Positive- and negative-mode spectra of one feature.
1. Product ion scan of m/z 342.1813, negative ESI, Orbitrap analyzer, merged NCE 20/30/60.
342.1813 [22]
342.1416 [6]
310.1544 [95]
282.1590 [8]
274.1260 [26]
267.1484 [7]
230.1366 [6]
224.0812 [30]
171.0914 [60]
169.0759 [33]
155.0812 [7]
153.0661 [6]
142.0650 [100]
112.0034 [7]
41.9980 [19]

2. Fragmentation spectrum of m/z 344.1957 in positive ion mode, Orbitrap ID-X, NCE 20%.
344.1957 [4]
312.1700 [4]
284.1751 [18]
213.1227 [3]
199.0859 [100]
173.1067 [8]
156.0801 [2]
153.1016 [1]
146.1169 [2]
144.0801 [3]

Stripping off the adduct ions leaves 343.1886 from 342.1813 as [M-H]-; 343.1884 from 344.1957 as [M+H]+.
FORMULA	C19H25N3O3
FRAGMENTS	from the [M-H]- precursor, 310.1544 C18H20N3O2-, 224.0812 C13H10N3O-, 171.0914 C11H11N2-, 169.0759 C11H9N2-, 142.0650 C10H8N-
CLASS	Organic acids and derivatives > Carboxylic acids and derivatives
SMILES	COC(=O)C(CC(C)C)NC(=O)N1CCc2c([nH]c3ccccc23)C1
